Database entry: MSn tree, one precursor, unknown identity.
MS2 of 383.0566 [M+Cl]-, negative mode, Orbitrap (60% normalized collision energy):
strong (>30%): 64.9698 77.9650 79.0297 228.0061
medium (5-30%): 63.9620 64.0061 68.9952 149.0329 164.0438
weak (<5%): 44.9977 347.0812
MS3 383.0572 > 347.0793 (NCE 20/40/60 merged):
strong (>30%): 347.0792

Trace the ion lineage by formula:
C13H15ClF3N4O2S- -(ClH)-> C13H14F3N4O2S-
Q: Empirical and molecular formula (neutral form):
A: C13H15F3N4O2S
Q: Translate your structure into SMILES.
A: Cn1nc(C(F)(F)F)cc1S(=O)(=O)NCCCc1ccccn1
